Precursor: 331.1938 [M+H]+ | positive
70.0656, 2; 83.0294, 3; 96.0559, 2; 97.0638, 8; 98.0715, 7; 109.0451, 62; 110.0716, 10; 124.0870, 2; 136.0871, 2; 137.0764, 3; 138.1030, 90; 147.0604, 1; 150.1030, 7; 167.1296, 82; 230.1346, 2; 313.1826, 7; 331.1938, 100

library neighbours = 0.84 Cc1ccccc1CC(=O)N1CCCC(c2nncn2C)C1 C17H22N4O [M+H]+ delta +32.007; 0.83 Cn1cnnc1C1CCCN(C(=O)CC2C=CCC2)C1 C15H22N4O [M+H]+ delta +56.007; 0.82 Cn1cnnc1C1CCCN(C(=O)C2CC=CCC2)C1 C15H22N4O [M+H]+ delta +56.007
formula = C18H23FN4O
precursor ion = C18H24FN4O+
diagnostic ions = 109.0451 = fluorobenzyl
smiles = C(C)(Cc1cccc(F)c1)C(=O)N1CCCC(c2nncn2C)C1
instrument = Bruker timsTOF Pro 2
collision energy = stepped 20/40/60 eV
ccs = 168.2
